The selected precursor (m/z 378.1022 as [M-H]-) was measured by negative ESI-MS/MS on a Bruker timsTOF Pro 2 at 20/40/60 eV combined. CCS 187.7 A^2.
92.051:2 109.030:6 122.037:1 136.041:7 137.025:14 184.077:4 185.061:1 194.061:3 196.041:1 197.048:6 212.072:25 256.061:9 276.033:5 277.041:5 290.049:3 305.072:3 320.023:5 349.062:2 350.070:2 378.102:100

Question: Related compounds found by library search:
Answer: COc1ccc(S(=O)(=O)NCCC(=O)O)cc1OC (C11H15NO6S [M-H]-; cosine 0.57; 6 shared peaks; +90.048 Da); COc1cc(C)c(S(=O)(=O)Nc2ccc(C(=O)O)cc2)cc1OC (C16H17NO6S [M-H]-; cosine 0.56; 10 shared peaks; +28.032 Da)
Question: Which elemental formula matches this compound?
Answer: C18H21NO6S
Question: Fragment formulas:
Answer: 320.023 C14H10NO6S-, 276.033 C13H10NO4S-, 136.041 C7H6NO2-
Question: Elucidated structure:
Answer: CCOc1cc(S(=O)(=O)Nc2cccc(C(=O)O)c2)c(OCC)cc1C
